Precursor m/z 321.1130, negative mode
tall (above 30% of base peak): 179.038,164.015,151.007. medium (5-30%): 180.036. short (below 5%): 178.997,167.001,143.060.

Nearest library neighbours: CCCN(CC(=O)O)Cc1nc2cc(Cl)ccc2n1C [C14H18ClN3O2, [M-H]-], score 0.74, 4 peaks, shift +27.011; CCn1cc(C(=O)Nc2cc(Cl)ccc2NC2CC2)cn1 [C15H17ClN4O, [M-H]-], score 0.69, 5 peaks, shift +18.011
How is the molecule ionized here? [M-H]-
Uncharged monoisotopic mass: 322.1197
Formula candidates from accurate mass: C10H16F2N6O4 (+0.5 ppm), C12H20ClFN4O3 (-1.6 ppm), C15H19ClN4O2 (+1.9 ppm), C14H23ClO6 (+6.1 ppm), C14H20F2O6 (-7.8 ppm); 57 CHNOPSFCl formulas within 10 ppm
Which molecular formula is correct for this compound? C15H19ClN4O2
Elucidated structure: c1(NC2CC2)ccc(Cl)cc1NC(=O)CN1CCCNC1=O
MS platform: Bruker timsTOF Pro 2
Which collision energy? 60 eV
CCS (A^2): 178.7
